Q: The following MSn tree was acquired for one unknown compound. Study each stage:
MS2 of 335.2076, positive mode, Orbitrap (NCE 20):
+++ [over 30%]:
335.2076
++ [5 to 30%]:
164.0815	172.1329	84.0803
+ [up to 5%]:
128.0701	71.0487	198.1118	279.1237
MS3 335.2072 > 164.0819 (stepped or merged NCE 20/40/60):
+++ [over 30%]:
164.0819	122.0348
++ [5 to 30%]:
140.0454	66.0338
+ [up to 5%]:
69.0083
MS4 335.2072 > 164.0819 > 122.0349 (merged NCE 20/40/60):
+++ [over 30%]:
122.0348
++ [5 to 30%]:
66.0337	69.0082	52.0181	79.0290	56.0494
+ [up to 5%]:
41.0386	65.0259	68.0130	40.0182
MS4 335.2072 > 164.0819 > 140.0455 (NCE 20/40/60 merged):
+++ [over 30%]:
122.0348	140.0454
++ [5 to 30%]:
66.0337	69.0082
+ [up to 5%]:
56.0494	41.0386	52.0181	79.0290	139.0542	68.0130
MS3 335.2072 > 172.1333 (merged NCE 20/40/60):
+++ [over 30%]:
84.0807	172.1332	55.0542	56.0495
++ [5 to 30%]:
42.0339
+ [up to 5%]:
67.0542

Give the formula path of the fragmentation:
C17H27N4O3+ -(C9H17NO2)-> C8H10N3O+ -(C3H6)-> C5H4N3O+
C17H27N4O3+ -(C8H9N3O)-> C9H18NO2+
{"adduct": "[M+H]+", "formula": "C17H26N4O3", "smiles": "O=C(Nc1cc2n(n1)CCCC2)N1CCC(OC2CCOC2)CC1"}
